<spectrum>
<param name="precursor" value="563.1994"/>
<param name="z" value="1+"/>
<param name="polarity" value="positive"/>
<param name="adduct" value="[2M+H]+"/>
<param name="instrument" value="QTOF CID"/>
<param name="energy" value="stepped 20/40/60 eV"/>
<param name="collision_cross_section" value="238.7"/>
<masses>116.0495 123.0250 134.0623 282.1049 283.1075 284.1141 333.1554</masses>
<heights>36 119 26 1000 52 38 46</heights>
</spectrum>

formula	C16H12FN3O
precursor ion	C32H25F2N6O2+
smiles	O=C(Nc1ccc(-c2cc[nH]n2)cc1)c1cccc(F)c1
